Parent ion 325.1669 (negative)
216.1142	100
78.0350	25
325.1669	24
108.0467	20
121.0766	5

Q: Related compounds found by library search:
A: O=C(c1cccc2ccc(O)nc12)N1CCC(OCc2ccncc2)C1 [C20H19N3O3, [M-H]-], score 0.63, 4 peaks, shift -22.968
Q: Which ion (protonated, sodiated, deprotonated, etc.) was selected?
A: [M-H]-
Q: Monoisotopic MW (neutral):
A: 326.1743
Q: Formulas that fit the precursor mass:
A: C18H22N4O2 (-0.3 ppm), C15H31FO2S2 (-2.4 ppm), C12H28Cl2N6 (-3.3 ppm), C14H18N10 (+7.9 ppm); 31 CHNOPSFCl formulas within 10 ppm
Q: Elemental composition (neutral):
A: C18H22N4O2
Q: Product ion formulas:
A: 216.1142 C12H14N3O-; 108.0467 C6H6NO-; 78.0350 C5H4N-
Q: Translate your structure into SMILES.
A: O=C(c1[nH]nc2c1CCCC2)N1CCC(OCc2ccncc2)C1
Q: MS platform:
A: Bruker timsTOF Pro 2
Q: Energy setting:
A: stepped 20/40/60 eV
Q: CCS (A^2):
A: 182.1
